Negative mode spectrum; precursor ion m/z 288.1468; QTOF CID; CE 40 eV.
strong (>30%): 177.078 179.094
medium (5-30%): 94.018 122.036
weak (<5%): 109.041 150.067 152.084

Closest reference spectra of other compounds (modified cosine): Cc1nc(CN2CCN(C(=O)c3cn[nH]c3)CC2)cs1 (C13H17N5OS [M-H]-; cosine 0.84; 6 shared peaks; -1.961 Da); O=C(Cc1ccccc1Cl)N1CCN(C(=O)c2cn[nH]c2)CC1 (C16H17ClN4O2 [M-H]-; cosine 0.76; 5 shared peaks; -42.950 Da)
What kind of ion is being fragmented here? [M-H]-
exact_mass_neutral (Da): 289.1539
Candidate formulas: C14H19N5O2 (+0.7 ppm), C9H22F3N5S (-2.5 ppm), C9H20ClN9 (+3.7 ppm); 12 CHNOPSFCl formulas within 10 ppm
Molecular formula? C14H19N5O2
Compound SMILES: Cc1noc(C)c1CN1CCN(C(=O)c2cn[nH]c2)CC1
